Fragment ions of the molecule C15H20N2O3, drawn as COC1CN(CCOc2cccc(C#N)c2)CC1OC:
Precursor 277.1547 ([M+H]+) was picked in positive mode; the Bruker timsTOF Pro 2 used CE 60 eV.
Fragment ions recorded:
INTERMEDIATE (5-30%) at m/z 77.0391 [C6H5+], 78.0346 [C5H4N+], 82.0654 [C5H8N+], 94.0649 [C6H8N+], 96.0811 [C6H10N+], 116.0500 [C8H6N+], 117.0576 [C8H7N+], 128.0497 [C9H6N+].
DOMINANT (>30%) at m/z 80.0500 [C5H6N+], 91.0545 [C7H7+], 93.0578 [C6H7N+], 102.0340 [C7H4N+].
